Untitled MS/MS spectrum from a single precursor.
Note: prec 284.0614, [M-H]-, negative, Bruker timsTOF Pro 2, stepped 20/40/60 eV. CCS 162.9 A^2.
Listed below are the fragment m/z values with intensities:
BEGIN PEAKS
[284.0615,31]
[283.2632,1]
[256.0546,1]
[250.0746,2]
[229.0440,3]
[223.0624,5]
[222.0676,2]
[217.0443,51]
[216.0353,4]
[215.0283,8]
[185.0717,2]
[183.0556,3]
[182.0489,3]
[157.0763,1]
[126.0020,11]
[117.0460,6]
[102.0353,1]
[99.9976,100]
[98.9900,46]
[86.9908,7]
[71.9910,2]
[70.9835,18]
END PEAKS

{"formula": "C13H11N5OS", "smiles": "n1cc(SC2CCN(c3ccc(C#N)cc3)C2=O)[nH]n1"}
